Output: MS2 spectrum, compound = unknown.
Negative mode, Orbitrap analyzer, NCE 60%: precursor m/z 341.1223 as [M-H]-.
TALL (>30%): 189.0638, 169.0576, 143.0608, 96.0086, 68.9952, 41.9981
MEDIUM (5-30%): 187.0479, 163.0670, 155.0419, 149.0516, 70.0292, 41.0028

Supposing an [M-H]- ion, M works out to 341.1223 + 1.0073 = 342.1296 Da.
Formula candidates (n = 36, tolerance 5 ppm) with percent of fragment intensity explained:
C8H14F4N10O +2.2 ppm, 88%
C15H17F3N4O2 -2.3 ppm, 100%
C16H21F2N2O2P -3.8 ppm, 73%
C8H17F3N10S -4.3 ppm, 73%
C13H16F6N4 +4.9 ppm, 64%
The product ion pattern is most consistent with C15H17F3N4O2 (mass error -2.3 ppm, RDBE 8).
Identify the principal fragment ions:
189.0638 C8H8F3N2-, loss of C7H8N2O2
169.0576 C8H7F2N2-, loss of C7H9FN2O2
143.0608 C9H7N2-, loss of C6H9F3N2O2
68.9952 CF3-, loss of C14H16N4O2
41.9981 CNO-, loss of C14H16F3N3O; cyanate
Which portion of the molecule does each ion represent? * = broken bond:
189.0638 *n1nc(C(F)(F)F)c2c1CCCC2
68.9952 *C(F)(F)F
The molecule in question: N-[(3-methyl-1,2-oxazol-5-yl)methyl]-2-[3-(trifluoromethyl)-4,5,6,7-tetrahydro-1H-indazol-1-yl]acetamide (C15H17F3N4O2), SMILES O=C(Cn1nc(C(F)(F)F)c2c1CCCC2)NCc1cc(C)no1.
